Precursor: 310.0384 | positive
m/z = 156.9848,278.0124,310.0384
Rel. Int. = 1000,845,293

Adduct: [M+H]+
Candidate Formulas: C11H5F2N5O4 (+0.5 ppm), C13H9ClFN3O3 (-1.7 ppm), C8H12ClN5O4S (+4.1 ppm), C8H12ClF4N3OS (-4.7 ppm); 37 CHNOPSFCl formulas within 5 ppm
Formula: C13H9ClFN3O3
Smiles: COC(=O)c1nccnc1NC(=O)c1cc(Cl)ccc1F
Name: methyl 3-(5-chloro-2-fluorobenzamido)pyrazine-2-carboxylate
Instrument: Orbitrap ID-X
Collision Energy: NCE 15%
